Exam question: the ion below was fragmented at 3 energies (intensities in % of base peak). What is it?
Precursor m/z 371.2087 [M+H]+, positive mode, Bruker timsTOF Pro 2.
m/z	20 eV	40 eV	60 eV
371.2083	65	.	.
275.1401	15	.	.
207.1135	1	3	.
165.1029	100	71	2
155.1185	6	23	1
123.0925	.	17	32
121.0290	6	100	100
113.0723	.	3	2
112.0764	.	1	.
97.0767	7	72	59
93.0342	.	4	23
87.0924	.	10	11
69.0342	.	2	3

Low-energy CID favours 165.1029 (C9H13N2O+), whereas high-energy CID favours 121.0290 (C7H5O2+).
- Predicted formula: C20H26N4O3
- Translate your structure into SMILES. C(C(=O)N1CCN(C(=O)c2ccc(O)cc2)CC1)C(C)n1nc(C)cc1C
